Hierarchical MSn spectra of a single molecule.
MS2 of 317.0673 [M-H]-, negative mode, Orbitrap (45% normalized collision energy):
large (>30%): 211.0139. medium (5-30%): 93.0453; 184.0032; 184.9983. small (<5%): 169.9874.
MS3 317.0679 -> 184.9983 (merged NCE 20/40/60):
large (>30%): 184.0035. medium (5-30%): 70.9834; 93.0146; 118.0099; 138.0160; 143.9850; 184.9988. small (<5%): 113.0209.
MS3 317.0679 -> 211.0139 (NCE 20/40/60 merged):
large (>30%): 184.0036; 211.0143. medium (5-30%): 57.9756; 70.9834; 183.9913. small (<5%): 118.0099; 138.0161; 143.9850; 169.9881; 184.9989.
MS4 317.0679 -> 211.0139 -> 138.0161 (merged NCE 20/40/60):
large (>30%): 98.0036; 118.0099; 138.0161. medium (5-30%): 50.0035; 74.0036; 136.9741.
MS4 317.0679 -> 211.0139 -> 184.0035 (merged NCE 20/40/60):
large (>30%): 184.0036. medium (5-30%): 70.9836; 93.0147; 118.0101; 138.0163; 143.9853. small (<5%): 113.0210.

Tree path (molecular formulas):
C15H11F2N4S- -(C8H8N2)-> C7H3F2N2S-
C15H11F2N4S- -(C6H6N2)-> C9H5F2N2S- -(CHN)-> C8H4F2NS-
{"formula": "C15H12F2N4S", "smiles": "Fc1cc(F)c2nc(NC3CN(c4ccccn4)C3)sc2c1"}
